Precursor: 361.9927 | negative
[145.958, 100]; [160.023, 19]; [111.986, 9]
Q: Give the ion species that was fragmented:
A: [M-H]-
Q: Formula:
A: C16H11Cl2N3OS
Q: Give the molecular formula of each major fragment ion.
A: 160.023 C9H6NS-; 145.958 C5H2Cl2N-
Q: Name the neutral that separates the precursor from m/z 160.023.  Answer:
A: C7H4Cl2N2O
Q: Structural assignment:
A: O=C(NCc1cnc(-c2ccccc2)s1)c1c(Cl)cncc1Cl
Q: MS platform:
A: Bruker timsTOF Pro 2
Q: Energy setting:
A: 40 eV
Q: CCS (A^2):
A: 183.3
